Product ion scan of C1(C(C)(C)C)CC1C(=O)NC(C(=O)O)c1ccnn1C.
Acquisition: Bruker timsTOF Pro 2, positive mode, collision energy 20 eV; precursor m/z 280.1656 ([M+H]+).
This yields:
83.0601:0.28
95.0602:0.22
125.0964:0.08
236.1756:1.00
Ion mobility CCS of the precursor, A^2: 174.1
